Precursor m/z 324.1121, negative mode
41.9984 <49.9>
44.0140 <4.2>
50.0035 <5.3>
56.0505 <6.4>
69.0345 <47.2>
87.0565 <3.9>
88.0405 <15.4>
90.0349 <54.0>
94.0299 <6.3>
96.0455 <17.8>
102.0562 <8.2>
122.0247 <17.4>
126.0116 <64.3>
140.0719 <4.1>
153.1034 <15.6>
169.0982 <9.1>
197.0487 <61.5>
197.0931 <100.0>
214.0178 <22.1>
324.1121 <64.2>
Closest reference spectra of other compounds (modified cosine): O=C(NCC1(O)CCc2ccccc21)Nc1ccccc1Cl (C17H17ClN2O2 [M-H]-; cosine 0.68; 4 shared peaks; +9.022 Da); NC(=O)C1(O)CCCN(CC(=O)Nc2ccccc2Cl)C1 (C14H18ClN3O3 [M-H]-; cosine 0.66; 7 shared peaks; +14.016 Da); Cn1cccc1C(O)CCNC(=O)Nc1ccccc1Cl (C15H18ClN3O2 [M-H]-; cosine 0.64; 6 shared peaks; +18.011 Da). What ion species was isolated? [M-H]-. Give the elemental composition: C15H20ClN3O3. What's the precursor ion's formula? C15H19ClN3O3-. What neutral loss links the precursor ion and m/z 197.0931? C6H6ClN. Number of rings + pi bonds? 7. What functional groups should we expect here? amide; alcohol; tertiary amine; benzene ring; piperidine; aryl chloride. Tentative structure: C1CC(O)(C(N)=O)CCN1C(C)C(=O)Nc1ccccc1Cl. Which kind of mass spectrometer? Orbitrap ID-X, MSn scans merged into one pseudo-MS2. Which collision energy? stepped or merged NCE 20/30/40/60.
